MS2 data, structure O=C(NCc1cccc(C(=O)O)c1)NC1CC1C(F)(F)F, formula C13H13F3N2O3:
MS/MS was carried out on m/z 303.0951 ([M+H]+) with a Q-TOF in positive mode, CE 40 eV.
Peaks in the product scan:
strong (>30%): 135.045 86.041 106.047 160.041 126.053
medium (5-30%): 89.039 77.040 106.066
Collision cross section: 165.1
